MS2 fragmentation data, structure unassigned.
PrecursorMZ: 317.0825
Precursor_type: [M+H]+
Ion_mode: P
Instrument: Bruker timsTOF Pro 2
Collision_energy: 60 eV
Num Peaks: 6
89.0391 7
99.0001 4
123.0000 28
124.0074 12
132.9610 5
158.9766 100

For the [M+H]+ case the neutral comes to 317.0825 - 1.0073 = 316.0752 Da.
Candidates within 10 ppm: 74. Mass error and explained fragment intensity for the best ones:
C8H15F2N4O5P +1.3 ppm, 79%
C14H18Cl2N2O2 +2.2 ppm, 100%
C13H18ClN2O3P +2.7 ppm, 100%
Rather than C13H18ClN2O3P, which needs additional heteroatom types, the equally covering C14H18Cl2N2O2 is selected (+2.2 ppm, RDBE 6).
Subformula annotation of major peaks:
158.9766 C7H5Cl2+, loss of C7H14N2O2
124.0074 C7H5Cl+, loss of C7H14ClN2O2
123.0000 C7H4Cl+, loss of C7H15ClN2O2
89.0391 C7H5+, loss of C7H14Cl2N2O2
Structural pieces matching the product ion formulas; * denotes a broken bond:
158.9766 *Cc1cccc(Cl)c1Cl
Spectrum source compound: CC(=O)NCC1CN(Cc2cccc(Cl)c2Cl)CCO1, C14H18Cl2N2O2.
